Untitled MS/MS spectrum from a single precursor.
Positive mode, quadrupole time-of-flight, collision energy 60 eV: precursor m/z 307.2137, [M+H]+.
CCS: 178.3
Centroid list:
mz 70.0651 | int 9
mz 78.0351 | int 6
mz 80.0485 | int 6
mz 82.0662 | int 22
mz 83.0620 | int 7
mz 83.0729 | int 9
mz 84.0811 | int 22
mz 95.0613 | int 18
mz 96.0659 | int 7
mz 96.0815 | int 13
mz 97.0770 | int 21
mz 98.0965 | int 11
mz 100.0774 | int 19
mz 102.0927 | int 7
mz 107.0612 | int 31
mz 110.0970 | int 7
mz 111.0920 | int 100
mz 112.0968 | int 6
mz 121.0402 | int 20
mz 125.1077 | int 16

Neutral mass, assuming [M+H]+: 307.2137 - 1.0073 = 306.2064 Da.
Accurate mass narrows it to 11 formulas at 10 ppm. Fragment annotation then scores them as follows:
C9H26N10S +0.5 ppm, 73%
C13H27FN4O3 -1.0 ppm, 75%
C16H26N4O2 +2.8 ppm, 91%
C9H23FN10O +7.8 ppm, 77%
Assigned: C16H26N4O2; ppm error +2.8; rings + double bonds 6.
Major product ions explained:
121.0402 C6H5N2O+, loss of C10H22N2O
111.0920 C6H11N2+, loss of C10H16N2O2
107.0612 C6H7N2+, loss of C10H20N2O2
100.0774 C5H10NO+, loss of C11H17N3O
97.0770 C5H9N2+, loss of C11H18N2O2
84.0811 C5H10N+, loss of C11H17N3O2
82.0662 C5H8N+, loss of C11H19N3O2
Fragment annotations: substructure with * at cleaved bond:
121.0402 *C(=O)Nc1cccnc1
111.0920 *N1CCN(*)C(CC)C1
100.0774 *CCN(*)CC(C)O
Final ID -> CCC1CN(CC(=O)Nc2cccnc2)CCN1CC(C)O | C16H26N4O2
Without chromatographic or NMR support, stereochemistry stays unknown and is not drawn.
